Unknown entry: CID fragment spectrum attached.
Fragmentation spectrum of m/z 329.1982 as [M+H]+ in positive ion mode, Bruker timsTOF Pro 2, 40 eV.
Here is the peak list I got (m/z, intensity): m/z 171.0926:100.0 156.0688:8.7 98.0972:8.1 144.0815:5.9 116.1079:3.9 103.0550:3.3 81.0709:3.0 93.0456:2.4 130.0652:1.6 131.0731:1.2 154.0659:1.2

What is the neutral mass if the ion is [M+H]+? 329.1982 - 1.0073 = 328.1909 Da.
28 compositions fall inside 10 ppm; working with C18H24N4O2 (+3.0 ppm; RDBE 9).
Main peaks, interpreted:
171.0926 C11H11N2+, loss of C7H14N2O2
156.0688 C10H8N2+, loss of C8H17N2O2
116.1079 C6H14NO+, loss of C12H11N3O
103.0550 C8H7+, loss of C10H18N4O2
98.0972 C6H12N+, loss of C12H13N3O2
The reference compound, CC(NC(=O)NC1CCCCC1O)c1ccccc1-n1cccn1, has the formula C18H24N4O2.
A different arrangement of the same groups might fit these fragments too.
